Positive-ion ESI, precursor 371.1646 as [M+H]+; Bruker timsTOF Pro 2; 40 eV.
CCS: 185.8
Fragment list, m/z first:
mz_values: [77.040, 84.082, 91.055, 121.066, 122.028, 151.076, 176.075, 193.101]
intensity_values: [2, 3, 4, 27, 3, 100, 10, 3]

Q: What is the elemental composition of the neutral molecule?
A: C17H26N2O5S
Q: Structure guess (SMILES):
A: CCS(=O)(=O)N1CCC(NC(=O)Cc2ccc(OC)cc2OC)CC1
